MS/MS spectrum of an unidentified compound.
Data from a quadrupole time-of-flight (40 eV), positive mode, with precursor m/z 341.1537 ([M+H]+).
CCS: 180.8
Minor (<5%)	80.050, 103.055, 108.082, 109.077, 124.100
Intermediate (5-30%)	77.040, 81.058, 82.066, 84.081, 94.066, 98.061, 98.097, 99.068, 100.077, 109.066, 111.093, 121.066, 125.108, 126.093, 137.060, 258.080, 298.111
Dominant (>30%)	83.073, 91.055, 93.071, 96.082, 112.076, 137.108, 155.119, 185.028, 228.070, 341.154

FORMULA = C16H24N2O4S
SMILES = COc1ccc(C)cc1S(=O)(=O)N1CCOC2CCN(C)CC21
